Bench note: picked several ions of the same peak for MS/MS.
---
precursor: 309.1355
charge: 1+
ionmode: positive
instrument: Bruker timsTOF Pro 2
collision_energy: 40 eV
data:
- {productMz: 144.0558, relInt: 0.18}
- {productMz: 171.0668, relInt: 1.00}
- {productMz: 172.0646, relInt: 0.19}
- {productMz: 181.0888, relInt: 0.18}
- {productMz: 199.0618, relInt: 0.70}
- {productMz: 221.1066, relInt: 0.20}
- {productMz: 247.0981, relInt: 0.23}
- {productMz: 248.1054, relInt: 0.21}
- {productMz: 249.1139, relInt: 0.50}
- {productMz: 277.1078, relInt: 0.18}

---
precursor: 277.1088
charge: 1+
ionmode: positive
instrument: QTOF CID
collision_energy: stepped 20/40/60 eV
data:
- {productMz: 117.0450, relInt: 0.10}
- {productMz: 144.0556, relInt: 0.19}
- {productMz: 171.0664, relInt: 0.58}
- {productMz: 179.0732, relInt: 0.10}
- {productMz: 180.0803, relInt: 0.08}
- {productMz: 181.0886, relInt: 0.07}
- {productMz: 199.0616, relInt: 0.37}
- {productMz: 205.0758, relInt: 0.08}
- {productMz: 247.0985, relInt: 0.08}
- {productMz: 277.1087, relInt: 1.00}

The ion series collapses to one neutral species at 308.1282 from 309.1355 as [M+H]+, 308.1277 from 277.1088 as [M+H-CH3OH]+.
Give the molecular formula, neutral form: C17H16N4O2. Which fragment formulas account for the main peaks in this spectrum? from the [M+H-CH3OH]+ precursor, 247.0985 C15H11N4+, 199.0616 C10H7N4O+, 179.0732 C13H9N+, 171.0664 C9H7N4+, 144.0556 C8H6N3+. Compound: 2-methoxy-2-phenyl-N-[3-(4H-1,2,4-triazol-3-yl)phenyl]acetamide. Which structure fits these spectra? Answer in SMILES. COC(C(=O)Nc1cccc(-c2nnc[nH]2)c1)c1ccccc1.
